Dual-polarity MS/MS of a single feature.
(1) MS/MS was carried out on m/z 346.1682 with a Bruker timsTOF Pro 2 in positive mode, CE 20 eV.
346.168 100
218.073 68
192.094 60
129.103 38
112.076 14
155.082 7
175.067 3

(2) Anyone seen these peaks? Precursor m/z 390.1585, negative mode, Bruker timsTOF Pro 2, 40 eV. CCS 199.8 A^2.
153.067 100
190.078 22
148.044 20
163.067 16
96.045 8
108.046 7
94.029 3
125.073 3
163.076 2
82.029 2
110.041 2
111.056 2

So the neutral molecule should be 345.1609 from 346.1682 as [M+H]+, 345.1603 from 390.1585 as [M+HCOO]-.
formula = C17H20FN5O2
fragments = from the [M+HCOO]- precursor, 190.078 C10H9FN3-; 163.067 C9H8FN2-; 153.067 C7H9N2O2-; 108.046 C6H6NO-; 96.045 C5H6NO-
smiles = Cc1c(NC(=O)NCCC2CNC(=O)C2)cnn1-c1ccc(F)cc1
